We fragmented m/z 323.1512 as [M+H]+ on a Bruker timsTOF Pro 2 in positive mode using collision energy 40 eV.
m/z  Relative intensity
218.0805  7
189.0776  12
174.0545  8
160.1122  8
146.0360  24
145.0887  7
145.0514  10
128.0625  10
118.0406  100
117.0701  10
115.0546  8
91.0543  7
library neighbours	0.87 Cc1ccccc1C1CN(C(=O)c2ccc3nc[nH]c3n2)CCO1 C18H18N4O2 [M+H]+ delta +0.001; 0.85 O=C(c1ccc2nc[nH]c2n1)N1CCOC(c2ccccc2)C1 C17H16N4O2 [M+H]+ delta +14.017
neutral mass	322.1430
candidate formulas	C18H18N4O2 (+2.9 ppm), C10H23ClN8S (-4.9 ppm), C17H22O6 (+7.1 ppm); 38 CHNOPSFCl formulas within 10 ppm
formula	C18H18N4O2
smiles	CC1(c2ccccc2)CN(C(=O)c2ccc3nc[nH]c3n2)CCO1
